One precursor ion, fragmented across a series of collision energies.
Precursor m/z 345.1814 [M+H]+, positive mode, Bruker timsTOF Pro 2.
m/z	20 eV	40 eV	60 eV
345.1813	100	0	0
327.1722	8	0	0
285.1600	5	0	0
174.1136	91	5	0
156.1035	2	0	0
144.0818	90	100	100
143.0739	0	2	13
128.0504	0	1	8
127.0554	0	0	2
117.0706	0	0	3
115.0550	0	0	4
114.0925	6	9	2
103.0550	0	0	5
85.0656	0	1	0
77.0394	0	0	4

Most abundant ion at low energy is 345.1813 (C19H25N2O4+); at high energy it is 144.0818 (C10H10N+).
MS2 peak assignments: 174.1136 C8H16NO3+; 144.0818 C10H10N+; 143.0739 C10H9N+
Give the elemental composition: C19H24N2O4
Structure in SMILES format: Cn1cc(CC(=O)N(CCC(=O)O)CC2CCCO2)c2ccccc21
